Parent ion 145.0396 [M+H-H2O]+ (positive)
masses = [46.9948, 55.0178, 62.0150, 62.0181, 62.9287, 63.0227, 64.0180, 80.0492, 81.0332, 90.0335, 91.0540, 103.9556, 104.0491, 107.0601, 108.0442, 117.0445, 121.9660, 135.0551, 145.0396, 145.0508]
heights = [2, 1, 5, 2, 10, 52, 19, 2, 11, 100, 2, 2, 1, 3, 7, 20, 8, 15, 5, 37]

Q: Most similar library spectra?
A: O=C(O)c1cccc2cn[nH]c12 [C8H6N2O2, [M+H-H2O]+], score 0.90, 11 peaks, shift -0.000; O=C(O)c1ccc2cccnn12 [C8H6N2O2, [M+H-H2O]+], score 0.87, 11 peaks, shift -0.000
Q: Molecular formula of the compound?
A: C8H6N2O2
Q: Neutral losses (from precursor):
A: CO (carbon monoxide) to 117.0445
Q: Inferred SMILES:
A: c1(C(=O)O)cccc2[nH]cnc12
Q: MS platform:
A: Orbitrap ID-X, MSn scans merged into one pseudo-MS2
Q: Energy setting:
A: NCE 20/40/60 merged
